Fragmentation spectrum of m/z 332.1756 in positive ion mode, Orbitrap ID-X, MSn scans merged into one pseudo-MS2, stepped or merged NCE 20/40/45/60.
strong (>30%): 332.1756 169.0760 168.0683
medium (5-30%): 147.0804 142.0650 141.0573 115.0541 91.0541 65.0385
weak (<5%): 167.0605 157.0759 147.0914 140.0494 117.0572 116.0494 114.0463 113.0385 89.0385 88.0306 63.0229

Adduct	[M+H]+
Formula	C21H21N3O
Smiles	c1(CNC(=O)c2ccc(CCC)cc2)cccnc1-c1ccncc1
